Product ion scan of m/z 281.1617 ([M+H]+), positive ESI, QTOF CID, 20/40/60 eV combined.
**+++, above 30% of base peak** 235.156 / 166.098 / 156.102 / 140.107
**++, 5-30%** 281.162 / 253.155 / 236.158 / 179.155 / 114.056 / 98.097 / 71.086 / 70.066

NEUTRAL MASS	280.1535
DIAGNOSTIC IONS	70.066 = pyrrolinium (proline/pyrrolidine immonium)
FORMULA	C13H20N4O3
NAME	(2R)-1-[1-(3-methylbutyl)-1H-1,2,3-triazole-4-carbonyl]pyrrolidine-2-carboxylic acid
SMILES	CC(C)CCn1cc(C(=O)N2CCCC2C(=O)O)nn1
